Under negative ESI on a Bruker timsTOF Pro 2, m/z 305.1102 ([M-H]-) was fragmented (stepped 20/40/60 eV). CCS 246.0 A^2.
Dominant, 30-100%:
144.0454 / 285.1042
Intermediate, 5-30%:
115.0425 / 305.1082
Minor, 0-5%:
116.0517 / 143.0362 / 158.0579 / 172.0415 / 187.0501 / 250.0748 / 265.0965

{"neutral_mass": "306.1180", "precursor_ion": "C16H15F2N2O2-", "fragments": "285.1042 C16H14FN2O2-; 144.0454 C9H6NO-; 115.0425 C8H5N-", "neutral_losses": "FH (hydrogen fluoride) to 285.1042", "formula": "C16H16F2N2O2", "rdbe": "9", "groups": "amide; benzene ring; pyridine; piperidine", "smiles": "CC1CCC(F)(F)CN1C(=O)c1cc2ccccc2c(=O)[nH]1"}
